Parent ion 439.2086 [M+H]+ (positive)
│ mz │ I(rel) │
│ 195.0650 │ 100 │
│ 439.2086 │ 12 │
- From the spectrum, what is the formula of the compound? C22H26N6O4
- Note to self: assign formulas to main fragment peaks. 195.0650 C10H11O4+
- SMILES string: COc1cc(C(=O)N2CC3CN(c4ncnc5c4ncn5C)CC3C2)cc(OC)c1OC
- Compound: 9-methyl-6-[5-(3,4,5-trimethoxybenzoyl)-octahydropyrrolo[3,4-c]pyrrol-2-yl]-9H-purine
- Instrument: Orbitrap ID-X
- Energy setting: NCE 30
